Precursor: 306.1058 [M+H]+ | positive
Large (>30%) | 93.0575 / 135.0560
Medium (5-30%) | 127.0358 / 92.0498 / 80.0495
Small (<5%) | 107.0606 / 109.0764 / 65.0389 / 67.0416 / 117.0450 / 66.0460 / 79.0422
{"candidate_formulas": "C15H13F2N3O2 (+3.1 ppm), C15H16FN3OS (-4.2 ppm), C9H16ClN7O3 (-5.9 ppm), C14H15N3O5 (-8.7 ppm), C10H11F4N7 (-8.8 ppm); 43 CHNOPSFCl formulas within 10 ppm", "formula": "C15H13F2N3O2", "fragments": "127.0358 C7H5F2+, 109.0764 C6H9N2+, 107.0606 C6H7N2+, 93.0575 C6H7N+, 92.0498 C6H6N+, 80.0495 C5H6N+", "rdbe": "10", "smiles": "O=C(NCc1cccnc1)NC1COc2cc(F)cc(F)c21", "instrument": "Bruker timsTOF Pro 2", "collision_energy": "60 eV", "ccs": "170.2"}
